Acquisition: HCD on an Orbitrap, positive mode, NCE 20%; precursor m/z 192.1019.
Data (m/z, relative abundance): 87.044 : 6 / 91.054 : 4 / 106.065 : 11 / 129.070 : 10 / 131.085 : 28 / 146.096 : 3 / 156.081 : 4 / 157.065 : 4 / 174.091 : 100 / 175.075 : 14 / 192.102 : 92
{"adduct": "[M+H]+", "formula": "C11H13NO2", "fragments": "175.075 C11H11O2+; 174.091 C11H12NO+; 157.065 C11H9O+; 156.081 C11H10N+; 131.085 C10H11+; 129.070 C10H9+; 106.065 C7H8N+; 87.044 C4H7O2+", "diagnostic_ions": "91.054 = benzyl/tropylium", "smiles": "O=C(O)C1CCNC1c1ccccc1"}
